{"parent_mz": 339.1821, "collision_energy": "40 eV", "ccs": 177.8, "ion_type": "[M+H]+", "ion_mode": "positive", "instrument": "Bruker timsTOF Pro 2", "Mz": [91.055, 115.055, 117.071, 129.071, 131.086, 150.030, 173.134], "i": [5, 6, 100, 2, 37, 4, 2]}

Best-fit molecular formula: C19H22N4O2
SMILES: CC(C)C1CC(CNC(=O)c2nccnc2C(N)=O)c2ccccc21
